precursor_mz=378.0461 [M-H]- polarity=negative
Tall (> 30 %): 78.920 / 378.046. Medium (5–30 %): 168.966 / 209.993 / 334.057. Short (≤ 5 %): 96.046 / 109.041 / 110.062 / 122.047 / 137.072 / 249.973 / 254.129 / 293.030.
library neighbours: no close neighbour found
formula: C16H18BrN3O3
neutral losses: CO2 (carbon dioxide) to 334.057
rdbe: 9
smiles: Cc1noc(C2CCCN(Cc3ccc(C(=O)O)cc3Br)C2)n1
instrument: Bruker timsTOF Pro 2
collision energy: 20/40/60 eV combined
ccs: 191.6
